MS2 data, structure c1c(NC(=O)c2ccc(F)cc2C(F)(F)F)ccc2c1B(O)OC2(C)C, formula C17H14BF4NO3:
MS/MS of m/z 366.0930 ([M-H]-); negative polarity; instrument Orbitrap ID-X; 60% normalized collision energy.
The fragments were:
TALL | 163.0177 [C7H3F4-]
MEDIUM | 42.9994 [BO2-]	143.0113 [C7H2F3-]	187.0442	202.0680 [C10H9BNO3-]	219.0344
